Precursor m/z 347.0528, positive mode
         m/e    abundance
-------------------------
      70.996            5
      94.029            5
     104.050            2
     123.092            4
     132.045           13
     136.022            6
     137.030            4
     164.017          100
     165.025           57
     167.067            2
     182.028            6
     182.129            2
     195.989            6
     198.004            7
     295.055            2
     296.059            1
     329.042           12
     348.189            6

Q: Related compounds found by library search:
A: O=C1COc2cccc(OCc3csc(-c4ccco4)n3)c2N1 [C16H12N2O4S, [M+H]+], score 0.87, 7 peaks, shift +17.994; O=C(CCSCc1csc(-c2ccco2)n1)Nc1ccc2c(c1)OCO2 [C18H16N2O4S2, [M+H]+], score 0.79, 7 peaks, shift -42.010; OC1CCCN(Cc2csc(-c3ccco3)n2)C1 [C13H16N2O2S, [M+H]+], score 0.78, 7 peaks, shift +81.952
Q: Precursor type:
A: [M+H]+
Q: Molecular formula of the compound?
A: C16H14N2O3S2
Q: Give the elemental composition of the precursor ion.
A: C16H15N2O3S2+
Q: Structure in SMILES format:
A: O=C(CS(=O)Cc1csc(-c2ccco2)n1)Nc1ccccc1
Q: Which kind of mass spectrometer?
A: Bruker timsTOF Pro 2
Q: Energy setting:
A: 20/40/60 eV combined
Q: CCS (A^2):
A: 247.8
